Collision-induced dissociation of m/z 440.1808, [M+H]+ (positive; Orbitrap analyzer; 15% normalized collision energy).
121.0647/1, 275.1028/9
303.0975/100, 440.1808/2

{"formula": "C23H25N3O6", "smiles": "COc1cccc(CNC(=O)Cn2nc(-c3cc(OC)c(OC)c(OC)c3)ccc2=O)c1"}
